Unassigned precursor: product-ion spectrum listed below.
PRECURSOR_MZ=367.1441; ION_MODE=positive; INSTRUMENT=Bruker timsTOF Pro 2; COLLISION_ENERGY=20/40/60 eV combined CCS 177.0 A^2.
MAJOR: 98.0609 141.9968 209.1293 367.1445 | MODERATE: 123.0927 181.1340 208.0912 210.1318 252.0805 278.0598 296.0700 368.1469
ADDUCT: [M+H]+
NEUTRAL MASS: 366.1362
PRECURSOR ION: C16H23N4O4S+
FRAGMENTS: 209.1293 C11H17N2O2+, 141.9968 C5H4NO2S+, 98.0609 C5H8NO+
FORMULA: C16H22N4O4S
SMILES: O=C(O)c1csc(CNC(=O)C2CCCN(C(=O)N3CCCC3)C2)n1
NAME: 2-({[1-(pyrrolidine-1-carbonyl)piperidin-3-yl]formamido}methyl)-1,3-thiazole-4-carboxylic acid
